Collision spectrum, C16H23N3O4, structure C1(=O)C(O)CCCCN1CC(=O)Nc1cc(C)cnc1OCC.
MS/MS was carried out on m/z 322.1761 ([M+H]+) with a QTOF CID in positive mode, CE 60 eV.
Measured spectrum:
(67.055, 0.28) "C5H7+"
(70.066, 0.59) "C4H8N+"
(80.049, 0.06) "C5H6N+"
(85.065, 0.81) "C5H9O+"
(86.097, 0.09) "C5H12N+"
(96.082, 0.26) "C6H10N+"
(98.097, 0.14) "C6H12N+"
(107.061, 0.16) "C6H7N2+"
(114.092, 1.00) "C6H12NO+"
(124.064, 0.04) "C6H8N2O+"
(125.072, 0.11) "C6H9N2O+"
(137.073, 0.06) "C7H9N2O+"
Collision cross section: 177.3
